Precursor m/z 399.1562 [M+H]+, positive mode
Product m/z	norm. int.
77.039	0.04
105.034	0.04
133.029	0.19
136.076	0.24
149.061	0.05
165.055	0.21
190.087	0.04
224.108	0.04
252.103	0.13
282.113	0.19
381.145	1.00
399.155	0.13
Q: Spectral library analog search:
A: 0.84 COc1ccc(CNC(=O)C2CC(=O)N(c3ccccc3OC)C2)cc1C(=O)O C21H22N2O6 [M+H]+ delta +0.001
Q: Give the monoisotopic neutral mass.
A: 398.1478
Q: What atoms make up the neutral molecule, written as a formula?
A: C21H22N2O6
Q: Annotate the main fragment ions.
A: 381.145 C21H21N2O5+; 165.055 C9H9O3+; 136.076 C8H10NO+
Q: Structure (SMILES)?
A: COc1ccc(N2CC(C(=O)NCc3ccc(OC)c(C(=O)O)c3)CC2=O)cc1
Q: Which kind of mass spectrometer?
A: Bruker timsTOF Pro 2
Q: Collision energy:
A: 20/40/60 eV combined
Q: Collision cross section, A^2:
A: 191.7
